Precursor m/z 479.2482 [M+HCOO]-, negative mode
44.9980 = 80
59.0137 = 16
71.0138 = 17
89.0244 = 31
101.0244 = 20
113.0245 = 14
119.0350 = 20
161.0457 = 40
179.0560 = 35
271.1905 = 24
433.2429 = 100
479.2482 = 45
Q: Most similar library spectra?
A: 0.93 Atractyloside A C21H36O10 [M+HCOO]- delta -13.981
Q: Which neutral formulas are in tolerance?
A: C23H32F2N4O2 (+1.5 ppm), C13H33F3N10OS (-2.7 ppm), C23H35FN4OS (-3.6 ppm), C21H38O9 (-3.7 ppm), C17H34F4N4O4 (-3.7 ppm); 43 CHNOPSFCl formulas within 5 ppm
Q: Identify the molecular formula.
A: C21H38O9
Q: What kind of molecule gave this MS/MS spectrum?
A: Lipids and lipid-like molecules > Prenol lipids
Q: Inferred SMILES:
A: CC(C)CCC1(O)C(=O)C(C)(C)C(OC2OC(CO)C(O)C(O)C2O)C(C)(C)C1O
Q: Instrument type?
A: Orbitrap ID-X
Q: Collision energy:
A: NCE 20%
